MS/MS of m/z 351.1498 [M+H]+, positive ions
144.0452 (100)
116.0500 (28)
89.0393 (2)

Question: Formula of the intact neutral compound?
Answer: C16H22N4O3S
Question: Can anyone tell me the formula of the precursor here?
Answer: C16H23N4O3S+
Question: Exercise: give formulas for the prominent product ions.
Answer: 144.0452 C9H6NO+; 116.0500 C8H6N+
Question: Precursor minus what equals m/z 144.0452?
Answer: C7H17N3O2S
Question: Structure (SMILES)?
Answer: CC(C)NS(=O)(=O)N1CCN(C(=O)c2ccc3[nH]ccc3c2)CC1
Question: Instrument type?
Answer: Bruker timsTOF Pro 2
Question: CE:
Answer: 40 eV
